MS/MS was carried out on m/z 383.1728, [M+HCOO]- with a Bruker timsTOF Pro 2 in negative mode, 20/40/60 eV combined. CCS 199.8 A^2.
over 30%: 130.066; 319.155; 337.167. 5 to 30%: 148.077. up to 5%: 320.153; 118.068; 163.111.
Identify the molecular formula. C19H22N4O2. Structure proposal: O=C(NC1CCN(c2ccccn2)C1)NC1c2ccccc2CC1O.
